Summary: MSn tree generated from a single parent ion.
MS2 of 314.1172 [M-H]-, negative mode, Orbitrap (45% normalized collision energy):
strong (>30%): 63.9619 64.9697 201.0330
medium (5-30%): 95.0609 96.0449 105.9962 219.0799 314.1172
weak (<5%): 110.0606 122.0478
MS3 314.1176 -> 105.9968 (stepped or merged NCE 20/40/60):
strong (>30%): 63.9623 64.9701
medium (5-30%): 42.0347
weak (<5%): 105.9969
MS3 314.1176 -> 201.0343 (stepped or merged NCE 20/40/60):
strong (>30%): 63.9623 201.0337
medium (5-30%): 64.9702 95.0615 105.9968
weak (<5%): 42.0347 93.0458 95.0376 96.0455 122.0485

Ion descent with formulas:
C13H20N3O4S- -(C11H16N2O2)-> C2H4NO2S-
C13H20N3O4S- -(C6H11NO)-> C7H9N2O3S-
Anyone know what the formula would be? C13H21N3O4S. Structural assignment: c1(S(=O)(=O)NC2CN(C3CCOCC3)C2)c(C)noc1C.
